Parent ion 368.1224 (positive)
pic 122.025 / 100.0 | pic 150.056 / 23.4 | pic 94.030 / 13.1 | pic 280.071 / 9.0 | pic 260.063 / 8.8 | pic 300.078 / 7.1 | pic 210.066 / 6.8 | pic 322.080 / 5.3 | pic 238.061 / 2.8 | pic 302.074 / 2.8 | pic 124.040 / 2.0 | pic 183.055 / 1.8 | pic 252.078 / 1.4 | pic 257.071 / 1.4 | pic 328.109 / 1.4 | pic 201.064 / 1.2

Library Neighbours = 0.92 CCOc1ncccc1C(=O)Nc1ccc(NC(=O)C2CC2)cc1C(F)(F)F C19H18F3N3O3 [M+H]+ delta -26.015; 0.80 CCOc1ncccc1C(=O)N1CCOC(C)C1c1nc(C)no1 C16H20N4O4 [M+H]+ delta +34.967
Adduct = [M+H]+
Neutral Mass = 367.1144
Candidate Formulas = C17H16F3N3O3 (+2.0 ppm), C25H15F2N (-5.8 ppm), C16H24Cl2FNO3 (+9.3 ppm), C13H21NO11 (+10.0 ppm); 106 CHNOPSFCl formulas within 10 ppm
Formula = C17H16F3N3O3
Fragments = 322.080 C15H11F3N3O2+, 300.078 C15H11FN3O3+, 280.071 C15H10N3O3+, 260.063 C13H8F2N3O+
Neutral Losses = C2H6O (ethanol) to 322.080
Smiles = CCOc1ncccc1C(=O)Nc1ccc(NC(C)=O)cc1C(F)(F)F
Instrument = Bruker timsTOF Pro 2
Collision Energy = 40 eV
Ccs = 181.2
